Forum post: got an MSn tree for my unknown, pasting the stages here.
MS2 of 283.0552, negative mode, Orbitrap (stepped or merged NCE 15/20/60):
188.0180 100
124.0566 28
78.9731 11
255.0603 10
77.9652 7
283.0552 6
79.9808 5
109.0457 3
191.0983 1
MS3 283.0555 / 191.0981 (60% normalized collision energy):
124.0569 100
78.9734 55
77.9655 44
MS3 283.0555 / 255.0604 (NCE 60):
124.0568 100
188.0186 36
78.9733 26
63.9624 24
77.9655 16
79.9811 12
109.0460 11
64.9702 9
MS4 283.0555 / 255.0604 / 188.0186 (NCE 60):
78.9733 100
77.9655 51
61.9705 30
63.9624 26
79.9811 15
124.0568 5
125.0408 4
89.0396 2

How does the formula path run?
C12H12FN2O3S-, minus CO gives C11H12FN2O2S-, minus C4H5N gives C7H7FNO2S-
Q: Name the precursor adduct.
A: [M-H]-
Q: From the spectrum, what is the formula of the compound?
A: C12H13FN2O3S
Q: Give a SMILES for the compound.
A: Cc1c(F)cccc1S(=O)(=O)NCCc1cnoc1
